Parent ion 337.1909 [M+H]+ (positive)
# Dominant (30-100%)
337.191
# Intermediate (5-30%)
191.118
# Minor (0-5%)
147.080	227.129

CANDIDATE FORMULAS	C21H24N2O2 (-0.5 ppm), C13H26ClFN6O (-1.3 ppm), C18H28ClF3 (+1.4 ppm), C14H24N8S (-2.5 ppm), C18H25FN2O3 (-3.9 ppm); 15 CHNOPSFCl formulas within 5 ppm
FORMULA	C21H24N2O2
FRAGMENTS	191.118 C11H15N2O+
SMILES	CCN1C(=O)CCc2cc(NC(=O)CCCc3ccccc3)ccc21
NAME	N-(1-ethyl-2-oxo-1,2,3,4-tetrahydroquinolin-6-yl)-4-phenylbutanamide
INSTRUMENT	Orbitrap ID-X
COLLISION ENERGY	20% (normalized)
